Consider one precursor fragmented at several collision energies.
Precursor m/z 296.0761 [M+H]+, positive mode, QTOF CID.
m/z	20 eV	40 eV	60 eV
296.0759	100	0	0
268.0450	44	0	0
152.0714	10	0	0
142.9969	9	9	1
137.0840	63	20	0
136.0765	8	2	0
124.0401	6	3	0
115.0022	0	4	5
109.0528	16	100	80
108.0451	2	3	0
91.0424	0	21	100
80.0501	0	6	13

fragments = 268.0450 C12H11FNO3S+, 137.0840 C8H11NO+
formula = C14H14FNO3S
smiles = CCOc1cccc(CS(=O)(=O)c2ccccc2F)n1
